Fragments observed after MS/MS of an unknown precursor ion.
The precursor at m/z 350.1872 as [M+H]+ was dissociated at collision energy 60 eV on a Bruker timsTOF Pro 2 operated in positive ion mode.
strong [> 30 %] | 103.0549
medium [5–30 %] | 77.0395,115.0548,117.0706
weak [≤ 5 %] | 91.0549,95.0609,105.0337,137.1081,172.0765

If [M+H]+ is correct, the neutral compound is 350.1872 - 1.0073 = 349.1799 Da.
Elemental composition C21H23N3O2 (+2.6 ppm, RDBE 12), picked from 38 formulas within 10 ppm.
Subformula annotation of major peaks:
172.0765 C11H10NO+, loss of C10H14N2O
77.0395 C6H5+, loss of C15H19N3O2; phenyl
Parts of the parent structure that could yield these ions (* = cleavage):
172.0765 *Cc1nc(C)c(-c2ccccc2)o1
77.0395 *c1ccccc1
Pretty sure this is Cc1nc(CCC(=O)N(c2cccnc2)C(C)C)oc1-c1ccccc1 - formula checks out as C21H23N3O2.
